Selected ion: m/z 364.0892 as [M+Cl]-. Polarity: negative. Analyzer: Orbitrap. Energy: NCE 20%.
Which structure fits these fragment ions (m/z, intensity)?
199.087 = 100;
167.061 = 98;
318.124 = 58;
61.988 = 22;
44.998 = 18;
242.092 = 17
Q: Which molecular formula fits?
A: C17H19N3O2S
Q: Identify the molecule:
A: N-(2-(pyridin-4-yl)ethyl)-6-((tetrahydrothiophen-3-yl)oxy)nicotinamide
Q: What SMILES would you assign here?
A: O=C(NCCc1ccncc1)c1ccc(OC2CCSC2)nc1
